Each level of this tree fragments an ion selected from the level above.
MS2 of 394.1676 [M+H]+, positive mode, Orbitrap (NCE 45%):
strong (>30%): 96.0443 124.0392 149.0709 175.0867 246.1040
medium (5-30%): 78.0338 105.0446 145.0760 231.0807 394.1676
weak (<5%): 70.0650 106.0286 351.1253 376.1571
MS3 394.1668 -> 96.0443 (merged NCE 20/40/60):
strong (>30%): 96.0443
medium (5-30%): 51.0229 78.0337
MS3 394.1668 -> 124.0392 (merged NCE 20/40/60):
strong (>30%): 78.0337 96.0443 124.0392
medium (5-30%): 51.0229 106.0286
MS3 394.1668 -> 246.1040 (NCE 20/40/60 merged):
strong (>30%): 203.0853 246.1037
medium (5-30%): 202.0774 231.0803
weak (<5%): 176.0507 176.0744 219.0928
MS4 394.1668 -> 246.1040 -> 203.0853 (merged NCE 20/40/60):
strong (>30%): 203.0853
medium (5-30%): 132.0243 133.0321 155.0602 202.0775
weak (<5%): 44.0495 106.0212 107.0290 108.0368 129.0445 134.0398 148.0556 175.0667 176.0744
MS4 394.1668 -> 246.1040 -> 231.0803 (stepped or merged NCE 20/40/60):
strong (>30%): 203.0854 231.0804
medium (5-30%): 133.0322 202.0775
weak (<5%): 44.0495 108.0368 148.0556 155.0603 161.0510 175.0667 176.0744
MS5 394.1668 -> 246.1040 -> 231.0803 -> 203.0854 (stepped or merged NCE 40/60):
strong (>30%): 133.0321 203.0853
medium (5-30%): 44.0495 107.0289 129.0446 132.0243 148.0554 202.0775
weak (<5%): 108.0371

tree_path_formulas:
C21H21FN5O2+ -(C16H15FN4O)-> C5H6NO+
C21H21FN5O2+ -(C8H8N2O)-> C13H13FN3O+ -(C2H3O)-> C11H10FN3+
C21H21FN5O2+ -(C8H8N2O)-> C13H13FN3O+ -(CH3)-> C12H10FN3O+ -(CO)-> C11H10FN3+
{"formula": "C21H20FN5O2", "smiles": "COc1ccc(-c2ncnc(N3CCN(C(=O)c4ccccn4)CC3)c2F)cc1"}
